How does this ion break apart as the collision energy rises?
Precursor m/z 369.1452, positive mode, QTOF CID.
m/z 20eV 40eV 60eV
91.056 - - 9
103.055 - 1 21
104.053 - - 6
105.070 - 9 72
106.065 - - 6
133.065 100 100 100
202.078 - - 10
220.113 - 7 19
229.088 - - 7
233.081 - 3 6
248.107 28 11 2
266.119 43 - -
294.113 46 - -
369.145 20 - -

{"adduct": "[M+H]+", "fragments": "294.113 C18H16NO3+, 266.119 C17H16NO2+, 248.107 C17H14NO+, 220.113 C16H14N+, 133.065 C9H9O+, 105.070 C8H9+, 103.055 C8H7+", "formula": "C20H20N2O5", "smiles": "O=C(O)CNC(=O)Cc1ccc(NC(=O)C2OCCc3ccccc32)cc1"}
